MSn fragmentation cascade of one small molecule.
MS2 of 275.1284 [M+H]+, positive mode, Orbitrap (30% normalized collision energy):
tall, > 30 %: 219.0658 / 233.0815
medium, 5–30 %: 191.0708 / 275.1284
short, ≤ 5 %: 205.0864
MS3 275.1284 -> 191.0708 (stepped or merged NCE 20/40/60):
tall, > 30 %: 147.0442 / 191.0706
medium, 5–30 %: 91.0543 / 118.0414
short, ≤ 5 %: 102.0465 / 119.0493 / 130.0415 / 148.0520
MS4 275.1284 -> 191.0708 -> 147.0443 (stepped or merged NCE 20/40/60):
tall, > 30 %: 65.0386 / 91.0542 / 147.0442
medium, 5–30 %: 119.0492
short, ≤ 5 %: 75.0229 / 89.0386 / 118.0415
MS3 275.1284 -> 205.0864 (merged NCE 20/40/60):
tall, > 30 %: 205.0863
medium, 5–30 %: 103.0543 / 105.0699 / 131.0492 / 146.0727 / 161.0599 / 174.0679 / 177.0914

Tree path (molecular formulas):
C16H19O4+ -(C4H6O)-> C12H13O3+
Candidate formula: C16H18O4. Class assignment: Phenylpropanoids and polyketides > Coumarins and derivatives. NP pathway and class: Shikimates and Phenylpropanoids > Coumarins > Simple coumarins. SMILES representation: C=CC(C)(C)c1cc2cc(OC)c(OC)cc2oc1=O. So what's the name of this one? Rutacultin.
